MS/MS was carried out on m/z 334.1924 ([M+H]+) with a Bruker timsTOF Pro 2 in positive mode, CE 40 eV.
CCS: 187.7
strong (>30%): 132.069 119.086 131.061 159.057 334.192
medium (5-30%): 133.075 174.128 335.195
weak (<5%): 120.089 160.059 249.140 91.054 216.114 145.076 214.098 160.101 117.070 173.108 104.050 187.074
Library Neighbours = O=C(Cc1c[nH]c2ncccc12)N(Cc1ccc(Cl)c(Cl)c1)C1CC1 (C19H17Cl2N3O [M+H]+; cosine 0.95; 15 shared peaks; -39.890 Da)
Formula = C21H23N3O
Groups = amide; benzene ring; pyridine
Smiles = Cc1ccc(CN(C(=O)Cc2c[nH]c3ncccc23)C2CC2)cc1C
Name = N-cyclopropyl-N-[(3,4-dimethylphenyl)methyl]-2-{1H-pyrrolo[2,3-b]pyridin-3-yl}acetamide
